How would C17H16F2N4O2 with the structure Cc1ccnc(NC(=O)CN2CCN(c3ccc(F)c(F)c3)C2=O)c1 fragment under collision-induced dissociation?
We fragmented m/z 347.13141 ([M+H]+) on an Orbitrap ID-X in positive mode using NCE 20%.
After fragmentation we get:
tall | 211.06762 [C10H9F2N2O+]	347.13088 [C17H17F2N4O2+]
medium | 239.06251 [C11H9F2N2O2+]	109.07598 [C6H9N2+]
